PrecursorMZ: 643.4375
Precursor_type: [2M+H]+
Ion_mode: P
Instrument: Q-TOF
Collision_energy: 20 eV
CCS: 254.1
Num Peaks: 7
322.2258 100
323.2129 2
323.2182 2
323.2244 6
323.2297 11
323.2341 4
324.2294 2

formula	C16H27N5O2
precursor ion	C32H55N10O4+
